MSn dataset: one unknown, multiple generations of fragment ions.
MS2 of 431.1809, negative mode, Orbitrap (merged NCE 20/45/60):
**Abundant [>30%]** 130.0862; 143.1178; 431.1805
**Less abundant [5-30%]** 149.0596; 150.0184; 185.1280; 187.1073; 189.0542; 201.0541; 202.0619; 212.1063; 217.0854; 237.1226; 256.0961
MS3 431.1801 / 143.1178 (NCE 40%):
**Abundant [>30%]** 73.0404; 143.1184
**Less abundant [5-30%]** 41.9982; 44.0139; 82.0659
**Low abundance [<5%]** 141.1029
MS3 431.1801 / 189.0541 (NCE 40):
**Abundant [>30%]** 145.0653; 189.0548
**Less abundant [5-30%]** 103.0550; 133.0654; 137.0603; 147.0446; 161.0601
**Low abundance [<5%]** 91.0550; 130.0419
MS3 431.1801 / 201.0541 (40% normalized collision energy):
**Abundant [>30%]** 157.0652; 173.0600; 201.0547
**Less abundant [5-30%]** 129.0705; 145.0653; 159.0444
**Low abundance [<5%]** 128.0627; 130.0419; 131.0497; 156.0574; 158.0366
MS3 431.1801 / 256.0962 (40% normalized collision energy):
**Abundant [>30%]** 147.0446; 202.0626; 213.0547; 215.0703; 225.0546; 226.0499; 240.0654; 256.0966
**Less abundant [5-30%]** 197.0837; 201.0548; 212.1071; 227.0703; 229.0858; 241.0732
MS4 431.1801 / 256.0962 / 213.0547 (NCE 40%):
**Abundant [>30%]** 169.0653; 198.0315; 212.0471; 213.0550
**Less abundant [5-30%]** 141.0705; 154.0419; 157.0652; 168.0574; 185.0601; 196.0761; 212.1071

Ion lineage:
C22H27N2O7-, minus C10H18N2O4 gives C12H9O3-
C22H27N2O7-, minus C7H13NO4 gives C15H14NO3-, minus C2H5N gives C13H9O3-
1. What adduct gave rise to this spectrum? [M-H]-
2. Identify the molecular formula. C22H28N2O7
3. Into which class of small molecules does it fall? Carboxylic acids and derivatives
4. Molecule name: EiM07-28458
5. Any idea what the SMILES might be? Cc1c(CCC(=O)NCC(=O)NC(CC(C)C)C(=O)O)c(=O)oc2c(C)c(O)ccc12
